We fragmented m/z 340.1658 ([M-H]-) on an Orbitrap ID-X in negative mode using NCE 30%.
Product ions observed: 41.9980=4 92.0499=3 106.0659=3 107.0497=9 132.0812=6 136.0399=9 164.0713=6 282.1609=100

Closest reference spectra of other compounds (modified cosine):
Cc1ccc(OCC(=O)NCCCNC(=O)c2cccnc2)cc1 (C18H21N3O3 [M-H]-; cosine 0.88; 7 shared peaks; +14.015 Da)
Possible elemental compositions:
C19H23N3O3 (-2.5 ppm), C10H25FN7O3P (-2.9 ppm), C13H28ClN3O5 (+3.9 ppm), C12H28N3O6P (+4.4 ppm); 20 CHNOPSFCl formulas within 5 ppm
Suggest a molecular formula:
C19H23N3O3
Peak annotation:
282.1609 C17H20N3O-; 164.0713 C9H10NO2-; 132.0812 C9H10N-; 107.0497 C7H7O-; 41.9980 CNO-
Which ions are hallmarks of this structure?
41.9980 = cyanate
Output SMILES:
Cc1cccc(OCC(=O)NCCCNC(=O)c2ccc(C)nc2)c1
